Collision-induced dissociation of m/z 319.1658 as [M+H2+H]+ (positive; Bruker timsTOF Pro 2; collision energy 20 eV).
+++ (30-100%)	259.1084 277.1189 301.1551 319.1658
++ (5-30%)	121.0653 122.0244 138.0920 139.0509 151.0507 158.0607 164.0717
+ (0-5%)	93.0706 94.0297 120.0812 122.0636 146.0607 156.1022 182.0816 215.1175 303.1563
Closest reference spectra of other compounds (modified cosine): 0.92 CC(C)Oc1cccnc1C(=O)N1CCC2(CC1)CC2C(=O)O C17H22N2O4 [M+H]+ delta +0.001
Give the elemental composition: C17H20N2O4
Major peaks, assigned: 301.1551 C17H21N2O3+; 259.1084 C14H15N2O3+; 158.0607 C10H8NO+
Translate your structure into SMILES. C(=O)(c1cccc2c1ccn2C)N(CC(=O)O)C1CCOCC1
Name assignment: 2-[1-(1-methyl-1H-indol-4-yl)-N-(oxan-4-yl)formamido]acetic acid
